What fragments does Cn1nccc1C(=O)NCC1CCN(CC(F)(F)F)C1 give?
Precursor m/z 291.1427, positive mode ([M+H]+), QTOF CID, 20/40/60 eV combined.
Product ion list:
291.143 -> I=100
109.040 -> I=80
166.085 -> I=9
164.069 -> I=5
110.036 -> I=5
122.072 -> I=4
273.133 -> I=4
112.038 -> I=3
Collision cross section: 160.7
